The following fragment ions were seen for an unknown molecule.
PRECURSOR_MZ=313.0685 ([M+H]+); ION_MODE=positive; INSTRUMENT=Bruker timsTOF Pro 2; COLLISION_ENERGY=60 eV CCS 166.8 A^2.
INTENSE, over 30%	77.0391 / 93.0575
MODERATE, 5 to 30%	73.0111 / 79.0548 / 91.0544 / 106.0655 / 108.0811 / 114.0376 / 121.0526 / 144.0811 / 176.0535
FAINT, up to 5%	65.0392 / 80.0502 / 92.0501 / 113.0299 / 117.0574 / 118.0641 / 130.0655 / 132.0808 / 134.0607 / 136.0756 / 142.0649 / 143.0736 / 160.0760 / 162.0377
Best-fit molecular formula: C13H16N2O3S2
Output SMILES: c1(C)nc(C)c(S(=O)(=O)Nc2ccc(C)cc2OC)s1
Compound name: N-(2-methoxy-4-methylphenyl)-2,4-dimethyl-1,3-thiazole-5-sulfonamide
